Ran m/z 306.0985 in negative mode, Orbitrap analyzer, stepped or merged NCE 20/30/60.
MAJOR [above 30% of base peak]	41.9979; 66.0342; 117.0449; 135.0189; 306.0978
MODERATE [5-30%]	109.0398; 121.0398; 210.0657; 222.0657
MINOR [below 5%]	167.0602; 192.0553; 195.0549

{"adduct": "[M-H]-", "formula": "C16H13N5O2", "groups": "amide, nitrile, benzene ring", "smiles": "Cc1nc(Cn2cccc2C(=O)Nc2cccc(C#N)c2)no1"}
